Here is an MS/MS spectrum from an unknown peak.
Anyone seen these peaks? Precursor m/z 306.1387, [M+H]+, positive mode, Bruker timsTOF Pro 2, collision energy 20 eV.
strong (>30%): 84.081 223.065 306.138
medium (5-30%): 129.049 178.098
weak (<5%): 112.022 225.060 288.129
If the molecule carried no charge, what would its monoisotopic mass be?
305.1310
Best-matching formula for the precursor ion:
C14H20N5OS+
For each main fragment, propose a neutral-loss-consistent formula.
223.065 C9H11N4OS+, 129.049 C5H9N2S+, 84.081 C5H10N+
Peak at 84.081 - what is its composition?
C5H10N+
Which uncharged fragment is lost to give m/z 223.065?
C5H9N
Notable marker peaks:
84.081 = tetrahydropyridinium (piperidine type)
Neutral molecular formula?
C14H19N5OS
How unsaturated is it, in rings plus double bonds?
8
Substructures:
amide; secondary amine; piperidine; pyrazole; thiazole
Connectivity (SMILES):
O=C(NCCc1nccs1)c1ccn(C2CCCNC2)n1
